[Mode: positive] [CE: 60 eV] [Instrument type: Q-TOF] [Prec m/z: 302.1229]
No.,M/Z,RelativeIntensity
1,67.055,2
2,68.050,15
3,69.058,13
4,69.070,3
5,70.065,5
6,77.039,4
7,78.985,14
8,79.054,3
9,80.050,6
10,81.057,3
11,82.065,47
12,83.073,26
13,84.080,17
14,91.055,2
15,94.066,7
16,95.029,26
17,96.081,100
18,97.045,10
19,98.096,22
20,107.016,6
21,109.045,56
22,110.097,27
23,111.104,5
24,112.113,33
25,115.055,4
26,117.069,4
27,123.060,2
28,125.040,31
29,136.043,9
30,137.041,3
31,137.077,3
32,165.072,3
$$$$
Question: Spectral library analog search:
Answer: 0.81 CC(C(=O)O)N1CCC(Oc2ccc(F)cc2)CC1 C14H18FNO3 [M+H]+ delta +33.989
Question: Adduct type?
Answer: [M+H]+
Question: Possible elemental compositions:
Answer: C14H20FNO3S (+2.8 ppm), C9H16ClN9O (-3.4 ppm), C9H18F3N5OS (-9.3 ppm); 34 CHNOPSFCl formulas within 10 ppm
Question: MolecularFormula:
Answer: C14H20FNO3S
Question: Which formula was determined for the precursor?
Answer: C14H21FNO3S+
Question: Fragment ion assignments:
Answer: 125.040 C7H6FO+, 112.113 C7H14N+, 110.097 C7H12N+, 109.045 C7H6F+, 96.081 C6H10N+, 95.029 C6H4F+, 83.073 C5H9N+, 82.065 C5H8N+
Question: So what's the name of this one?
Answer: 4-(4-fluorophenoxy)-1-(2-methanesulfonylethyl)piperidine
Question: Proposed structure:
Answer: CS(=O)(=O)CCN1CCC(Oc2ccc(F)cc2)CC1
